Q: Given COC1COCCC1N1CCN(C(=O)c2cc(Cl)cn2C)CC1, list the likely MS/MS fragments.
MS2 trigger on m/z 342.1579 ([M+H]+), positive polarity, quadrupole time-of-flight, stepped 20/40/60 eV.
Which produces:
- DOMINANT (30-100%): 142.0057 [C6H5ClNO+] 342.1586 [C16H25ClN3O3+]
- INTERMEDIATE (5-30%): 78.0346 [C5H4N+] 83.0497 [C5H7O+] 85.0654 [C5H9O+] 87.0002 114.0110 [C5H5ClN+]
- MINOR (0-5%): 211.0638 [C10H12ClN2O+]
Collision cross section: 186.2
